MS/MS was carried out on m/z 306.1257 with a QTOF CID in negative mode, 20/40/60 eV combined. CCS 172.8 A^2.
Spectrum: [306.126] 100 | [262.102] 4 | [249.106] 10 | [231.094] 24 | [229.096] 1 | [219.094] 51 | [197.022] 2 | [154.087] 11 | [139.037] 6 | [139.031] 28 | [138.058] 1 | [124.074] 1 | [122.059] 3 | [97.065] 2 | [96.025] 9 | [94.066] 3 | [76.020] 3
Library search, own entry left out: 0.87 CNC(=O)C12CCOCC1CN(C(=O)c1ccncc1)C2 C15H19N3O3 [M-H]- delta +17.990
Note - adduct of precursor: [M-H]-
Provide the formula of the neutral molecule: C15H18FN3O3
Exercise: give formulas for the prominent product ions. 262.102 C13H13FN3O2-; 249.106 C13H14FN2O2-; 231.094 C13H12FN2O-; 219.094 C12H12FN2O-; 154.087 C8H12NO2-; 139.031 C6H4FN2O-; 122.059 C7H8NO-; 96.025 C5H3FN-
Structure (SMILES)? CNC(=O)C12CCOCC1CN(C(=O)c1ccc(F)cn1)C2
